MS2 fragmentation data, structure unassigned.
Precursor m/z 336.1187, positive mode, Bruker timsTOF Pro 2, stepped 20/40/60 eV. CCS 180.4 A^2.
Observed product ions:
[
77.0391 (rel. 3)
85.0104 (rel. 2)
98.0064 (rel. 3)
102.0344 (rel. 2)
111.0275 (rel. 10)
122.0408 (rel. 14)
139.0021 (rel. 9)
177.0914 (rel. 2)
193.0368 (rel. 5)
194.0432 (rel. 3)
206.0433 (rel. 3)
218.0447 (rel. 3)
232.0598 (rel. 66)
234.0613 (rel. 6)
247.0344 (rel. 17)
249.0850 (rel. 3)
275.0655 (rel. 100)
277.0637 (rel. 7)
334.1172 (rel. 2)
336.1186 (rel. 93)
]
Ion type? [M+H]+. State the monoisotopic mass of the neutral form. 335.1104. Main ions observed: 275.0655 C14H12FN2OS+, 247.0344 C12H8FN2OS+, 232.0598 C13H11FNS+. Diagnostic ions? 77.0391 = phenyl. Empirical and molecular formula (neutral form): C16H18FN3O2S. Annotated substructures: alcohol; urea; benzene ring; thiazole; aryl fluoride. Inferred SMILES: O=C(NCCO)NC1CCCc2nc(-c3ccc(F)cc3)sc21.
